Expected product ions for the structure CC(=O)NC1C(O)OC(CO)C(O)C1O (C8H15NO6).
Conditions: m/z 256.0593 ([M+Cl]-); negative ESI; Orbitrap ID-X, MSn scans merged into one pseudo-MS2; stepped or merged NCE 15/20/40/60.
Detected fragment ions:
# abundant (>30%)
256.0584
# less abundant (5-30%)
59.0135 [C2H3O2-] 100.0399 [C4H6NO2-] 101.0240 [C4H5O3-] 119.0346 [C4H7O4-] 220.0816 [C8H14NO6-]
